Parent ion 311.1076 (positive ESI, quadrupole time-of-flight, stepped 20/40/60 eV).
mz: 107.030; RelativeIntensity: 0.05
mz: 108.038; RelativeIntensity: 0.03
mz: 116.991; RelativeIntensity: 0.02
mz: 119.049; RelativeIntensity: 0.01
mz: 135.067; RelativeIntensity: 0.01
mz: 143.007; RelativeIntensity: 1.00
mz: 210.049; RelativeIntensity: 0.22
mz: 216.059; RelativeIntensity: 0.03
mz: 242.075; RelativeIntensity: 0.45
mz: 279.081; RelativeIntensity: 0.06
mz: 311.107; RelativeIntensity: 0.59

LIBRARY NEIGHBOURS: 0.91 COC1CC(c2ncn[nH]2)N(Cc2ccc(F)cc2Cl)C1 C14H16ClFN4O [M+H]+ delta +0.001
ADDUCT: [M+H]+
CANDIDATE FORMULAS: C14H16ClFN4O (+2.1 ppm), C14H18F4OS (-3.6 ppm), C14H18N2O4S (+5.1 ppm), C8H19N6O3PS (+8.5 ppm), C9H18F4N2O3S (+9.3 ppm); 53 CHNOPSFCl formulas within 10 ppm
FORMULA: C14H16ClFN4O
FRAGMENTS: 279.081 C13H13ClFN4+, 242.075 C12H14ClFNO+, 210.049 C11H10ClFN+, 143.007 C7H5ClF+, 108.038 C7H5F+, 107.030 C7H4F+
SMILES: COC1CC(c2ncn[nH]2)N(Cc2cc(F)ccc2Cl)C1
